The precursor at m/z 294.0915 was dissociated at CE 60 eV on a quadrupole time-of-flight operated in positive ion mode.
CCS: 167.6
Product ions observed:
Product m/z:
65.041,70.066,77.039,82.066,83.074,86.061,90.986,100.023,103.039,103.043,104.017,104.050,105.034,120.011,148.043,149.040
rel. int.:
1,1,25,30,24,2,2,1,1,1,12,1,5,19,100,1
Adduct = [M+H]+
Formula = C13H15N3O3S
Smiles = c1(-c2ccccc2)nc(CN2CCS(=O)(=O)CC2)no1
